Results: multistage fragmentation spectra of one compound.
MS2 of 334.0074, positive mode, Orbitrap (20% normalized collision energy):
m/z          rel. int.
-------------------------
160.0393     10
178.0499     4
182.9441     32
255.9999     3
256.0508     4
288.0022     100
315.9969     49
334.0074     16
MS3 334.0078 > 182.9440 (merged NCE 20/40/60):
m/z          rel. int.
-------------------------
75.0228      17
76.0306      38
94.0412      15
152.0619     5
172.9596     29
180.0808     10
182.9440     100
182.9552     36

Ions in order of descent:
C15H13BrNO3+ -(C8H9NO2)-> C7H4BrO+
Precursor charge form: [M+H]+. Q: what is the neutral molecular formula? C15H12BrNO3. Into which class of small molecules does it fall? Benzophenones. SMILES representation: C(C(=O)O)c1cccc(C(=O)c2ccc(Br)cc2)c1N. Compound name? Bromfenac.
